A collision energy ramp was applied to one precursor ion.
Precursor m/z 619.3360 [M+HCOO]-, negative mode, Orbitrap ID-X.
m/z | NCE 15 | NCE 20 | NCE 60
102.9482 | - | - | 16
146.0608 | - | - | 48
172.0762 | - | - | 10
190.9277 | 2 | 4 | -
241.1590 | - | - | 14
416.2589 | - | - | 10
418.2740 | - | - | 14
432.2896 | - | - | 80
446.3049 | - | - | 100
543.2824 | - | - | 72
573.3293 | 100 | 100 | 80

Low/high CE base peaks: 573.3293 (C33H44F3N2O3-) / 446.3049 (C28H39F3N-).
Which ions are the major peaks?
573.3293 C33H44F3N2O3-; 446.3049 C28H39F3N-; 432.2896 C29H38NO2-; 418.2740 C28H36NO2-; 416.2589 C28H34NO2-; 241.1590 C17H21O-; 172.0762 C11H10NO-; 146.0608 C9H8NO-
Proposed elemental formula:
C33H45F3N2O3
Structure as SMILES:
CC1(C)CCC2(C(=O)NCC(F)(F)F)CCC3(C)C(C(=O)CC4C5(C)C=C(C#N)C(=O)C(C)(C)C5CCC43C)C2C1
Name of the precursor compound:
CDDO-dhTFEA
